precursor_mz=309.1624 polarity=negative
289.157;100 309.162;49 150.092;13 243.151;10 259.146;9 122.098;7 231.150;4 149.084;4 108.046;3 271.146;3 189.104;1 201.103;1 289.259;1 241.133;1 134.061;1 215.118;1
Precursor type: [M-H]-
Formula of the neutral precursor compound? C16H23FN2O3
What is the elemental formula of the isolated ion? C16H22FN2O3-
DBE: 6
Which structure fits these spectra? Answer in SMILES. CC(C)Cc1cc(C(=O)N2CCCC(F)(CO)C2)cc(O)n1
MS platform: Bruker timsTOF Pro 2
CE: 20/40/60 eV combined
CCS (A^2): 179.7
